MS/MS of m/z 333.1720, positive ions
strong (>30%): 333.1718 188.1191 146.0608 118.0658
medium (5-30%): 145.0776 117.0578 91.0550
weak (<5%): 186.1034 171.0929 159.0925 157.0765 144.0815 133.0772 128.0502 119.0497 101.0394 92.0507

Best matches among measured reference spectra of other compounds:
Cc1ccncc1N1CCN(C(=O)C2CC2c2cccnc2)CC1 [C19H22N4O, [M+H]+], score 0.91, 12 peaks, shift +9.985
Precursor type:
[M+H]+
Monoisotopic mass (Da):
332.1637
Give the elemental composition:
C20H20N4O
Which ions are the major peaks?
188.1191 C11H14N3+, 146.0608 C9H8NO+, 118.0658 C8H8N+, 117.0578 C8H7N+, 91.0550 C7H7+
Loss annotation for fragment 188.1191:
C9H7NO
Compound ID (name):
2-{4-[(1R,2R)-2-(pyridin-3-yl)cyclopropanecarbonyl]piperazin-1-yl}benzonitrile
Best-matching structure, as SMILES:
N#Cc1ccccc1N1CCN(C(=O)C2CC2c2cccnc2)CC1
Instrument:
Bruker timsTOF Pro 2
Which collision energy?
stepped 20/40/60 eV
CCS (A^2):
176.9
